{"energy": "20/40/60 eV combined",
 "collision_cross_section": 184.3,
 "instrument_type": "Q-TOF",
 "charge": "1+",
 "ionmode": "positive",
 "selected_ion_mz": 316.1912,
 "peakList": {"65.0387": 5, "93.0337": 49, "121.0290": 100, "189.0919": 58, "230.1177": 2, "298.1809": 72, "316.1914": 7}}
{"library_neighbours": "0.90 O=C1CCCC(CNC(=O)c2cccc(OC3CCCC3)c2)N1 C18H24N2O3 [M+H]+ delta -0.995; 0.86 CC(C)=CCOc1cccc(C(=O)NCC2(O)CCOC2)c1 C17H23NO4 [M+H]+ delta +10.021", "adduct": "[M+H]+", "neutral_mass": "315.1834", "candidate_formulas": "C19H25NO3 (+1.5 ppm), C9H26FN7O2S (-4.3 ppm), C13H26N5O2P (+4.8 ppm); 18 CHNOPSFCl formulas within 10 ppm", "formula": "C19H25NO3", "fragments": "298.1809 C19H24NO2+; 189.0919 C12H13O2+; 121.0290 C7H5O2+; 93.0337 C6H5O+; 65.0387 C5H5+", "neutral_losses": "H2O (water) to 298.1809", "smiles": "C1CCC(Oc2cccc(C(=O)N3CCC(O)(C4CC4)C3)c2)C1"}
